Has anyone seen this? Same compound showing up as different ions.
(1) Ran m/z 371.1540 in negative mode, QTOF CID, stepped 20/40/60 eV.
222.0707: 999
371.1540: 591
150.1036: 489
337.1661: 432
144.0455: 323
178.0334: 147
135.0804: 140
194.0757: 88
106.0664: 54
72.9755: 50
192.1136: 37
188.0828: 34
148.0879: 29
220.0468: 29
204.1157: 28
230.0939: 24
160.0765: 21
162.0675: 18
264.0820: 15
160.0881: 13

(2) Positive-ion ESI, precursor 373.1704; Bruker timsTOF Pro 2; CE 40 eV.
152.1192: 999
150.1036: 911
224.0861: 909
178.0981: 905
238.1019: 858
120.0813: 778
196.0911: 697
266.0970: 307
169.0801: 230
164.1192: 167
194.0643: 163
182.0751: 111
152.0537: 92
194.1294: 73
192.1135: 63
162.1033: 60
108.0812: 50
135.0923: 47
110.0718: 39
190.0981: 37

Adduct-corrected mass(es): 372.1613 from 371.1540 as [M-H]-; 372.1631 from 373.1704 as [M+H]+.
What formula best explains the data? C19H24N4O2S. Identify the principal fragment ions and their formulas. from the [M-H]- precursor, 222.0707 C10H12N3OS-, 194.0757 C9H12N3S-, 178.0334 C9H8NOS-, 150.1036 C8H12N3-, 106.0664 C7H8N-. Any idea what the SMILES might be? Cc1cccc(NC(=O)CSCC(=O)Nc2c3c(nn2C)CCCC3)c1.
